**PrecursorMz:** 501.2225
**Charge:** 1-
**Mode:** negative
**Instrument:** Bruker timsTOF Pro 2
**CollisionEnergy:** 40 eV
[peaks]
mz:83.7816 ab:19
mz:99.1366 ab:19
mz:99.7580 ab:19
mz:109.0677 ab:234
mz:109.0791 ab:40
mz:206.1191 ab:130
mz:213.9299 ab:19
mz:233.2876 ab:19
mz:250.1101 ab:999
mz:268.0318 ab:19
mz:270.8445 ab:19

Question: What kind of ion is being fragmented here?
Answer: [2M-H]-
Question: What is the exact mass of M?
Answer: 251.1158
Question: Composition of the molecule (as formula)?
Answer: C13H17NO4
Question: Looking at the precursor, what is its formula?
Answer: C26H33N2O8-
Question: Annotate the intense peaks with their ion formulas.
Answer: 250.1101 C13H16NO4-; 206.1191 C12H16NO2-; 109.0677 C7H9O-
Question: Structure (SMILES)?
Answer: C(C)(C)c1ccoc1C(=O)NC1CC(C(=O)O)C1
Question: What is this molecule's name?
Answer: (1s,3s)-3-[3-(propan-2-yl)furan-2-amido]cyclobutane-1-carboxylic acid
